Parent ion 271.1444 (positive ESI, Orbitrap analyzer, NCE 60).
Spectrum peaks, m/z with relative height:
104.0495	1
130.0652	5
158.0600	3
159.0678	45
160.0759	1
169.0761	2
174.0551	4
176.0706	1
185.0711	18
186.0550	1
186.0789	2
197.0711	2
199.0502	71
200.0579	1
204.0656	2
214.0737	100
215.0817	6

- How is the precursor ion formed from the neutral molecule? [M+H]+
- Neutral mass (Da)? 270.1368
- What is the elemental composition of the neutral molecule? C16H18N2O2
- What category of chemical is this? Pyrroloquinolines
- What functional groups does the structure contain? lactam; benzene ring; pyridine
- Identify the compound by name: Quinolactacin A
- Give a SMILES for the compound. CCC(C)C1NC(=O)c2c1n(C)c1ccccc1c2=O
